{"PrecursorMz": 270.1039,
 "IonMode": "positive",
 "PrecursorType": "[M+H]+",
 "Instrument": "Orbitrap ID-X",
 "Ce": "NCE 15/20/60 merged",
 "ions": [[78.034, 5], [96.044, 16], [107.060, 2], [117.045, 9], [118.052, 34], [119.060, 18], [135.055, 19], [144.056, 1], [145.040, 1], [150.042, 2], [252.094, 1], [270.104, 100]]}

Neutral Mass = 269.0964
Candidate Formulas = C15H12FN3O (+0.7 ppm), C8H20N3O3PS (+1.2 ppm), C17H16ClN (-1.9 ppm), C12H13F2N3O2 (-3.6 ppm), C18H11N3 (+4.9 ppm); 8 CHNOPSFCl formulas within 5 ppm
Formula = C15H12FN3O
Fragments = 119.060 C7H7N2+, 118.052 C7H6N2+, 117.045 C7H5N2+
Smiles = c1(F)ccc(NC(=O)c2ccc3nccn3c2)c(C)c1
